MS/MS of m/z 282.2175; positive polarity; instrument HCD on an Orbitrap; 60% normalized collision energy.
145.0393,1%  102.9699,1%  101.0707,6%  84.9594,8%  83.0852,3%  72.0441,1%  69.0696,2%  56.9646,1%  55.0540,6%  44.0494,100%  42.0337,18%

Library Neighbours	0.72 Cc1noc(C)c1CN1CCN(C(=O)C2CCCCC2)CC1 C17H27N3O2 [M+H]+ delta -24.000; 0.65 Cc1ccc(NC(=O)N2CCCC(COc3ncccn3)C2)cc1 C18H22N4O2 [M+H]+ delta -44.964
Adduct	[M+H]+
Neutral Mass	281.2103
Candidate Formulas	C15H27N3O2 (-0.4 ppm), C10H28ClN7 (+2.7 ppm), C8H27N9S (-2.8 ppm), C12H28FN3O3 (-4.4 ppm)
Formula	C15H27N3O2
Precursor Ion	C15H28N3O2+
Smiles	C1(=O)CN(C(=O)NCC2CCCCC2CCC)CN1C
